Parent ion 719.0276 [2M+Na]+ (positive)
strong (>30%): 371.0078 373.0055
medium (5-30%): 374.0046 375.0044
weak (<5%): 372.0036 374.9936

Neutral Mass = 348.0181
Formula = C15H10Cl2N4O2
Instrument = Bruker timsTOF Pro 2
Collision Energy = 20/40/60 eV combined
Ccs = 238.4
